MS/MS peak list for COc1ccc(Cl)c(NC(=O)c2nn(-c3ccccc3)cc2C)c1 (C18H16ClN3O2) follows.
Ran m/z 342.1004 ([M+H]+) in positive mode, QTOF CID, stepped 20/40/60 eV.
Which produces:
#Peak m/z  RA  label
77.039  40  C6H5+
104.050  25  C7H6N+
117.058  25
128.050  46  C9H6N+
130.066  51
142.053  70  C9H6N2+
185.072  1000  C11H9N2O+
